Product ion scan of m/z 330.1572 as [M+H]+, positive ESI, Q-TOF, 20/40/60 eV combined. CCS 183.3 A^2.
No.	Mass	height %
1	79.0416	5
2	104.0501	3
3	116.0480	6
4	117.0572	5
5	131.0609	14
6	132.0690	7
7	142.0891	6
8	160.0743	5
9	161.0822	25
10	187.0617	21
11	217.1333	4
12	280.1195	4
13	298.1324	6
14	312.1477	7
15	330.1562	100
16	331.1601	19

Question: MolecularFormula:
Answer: C16H19N5O3
Question: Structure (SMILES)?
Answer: COC(=O)N1CCCC(C(=O)Nc2cc(-c3ccncc3)n[nH]2)C1
